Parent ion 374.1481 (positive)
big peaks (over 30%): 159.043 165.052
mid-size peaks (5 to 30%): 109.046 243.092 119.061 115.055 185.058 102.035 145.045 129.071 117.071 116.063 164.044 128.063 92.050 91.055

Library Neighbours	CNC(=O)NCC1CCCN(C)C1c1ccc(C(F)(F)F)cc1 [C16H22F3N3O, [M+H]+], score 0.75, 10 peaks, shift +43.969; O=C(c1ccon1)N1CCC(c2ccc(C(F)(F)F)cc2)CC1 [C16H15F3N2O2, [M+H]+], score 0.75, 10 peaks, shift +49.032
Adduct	[M+H]+
Neutral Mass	373.1402
Formula	C20H18F3N3O
Fragments	185.058 C10H8F3+; 159.043 C8H6F3+; 145.045 C10H6F+
Smiles	N#Cc1ccc(NC(=O)N2CCCCC2c2cccc(C(F)(F)F)c2)cc1
Instrument	Bruker timsTOF Pro 2
Collision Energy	60 eV
Ccs	189.8
